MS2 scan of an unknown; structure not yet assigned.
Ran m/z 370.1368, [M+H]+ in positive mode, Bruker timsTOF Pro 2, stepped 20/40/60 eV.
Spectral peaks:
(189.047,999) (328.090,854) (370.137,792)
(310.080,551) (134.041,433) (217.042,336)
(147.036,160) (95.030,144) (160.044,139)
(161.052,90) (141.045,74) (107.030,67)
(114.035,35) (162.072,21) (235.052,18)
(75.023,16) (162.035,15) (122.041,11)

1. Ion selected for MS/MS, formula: C20H18F2N3O2+
2. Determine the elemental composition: C20H17F2N3O2
3. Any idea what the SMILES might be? CC(C)N(C(=O)c1nn(-c2ccc(F)cc2)ccc1=O)c1ccc(F)cc1
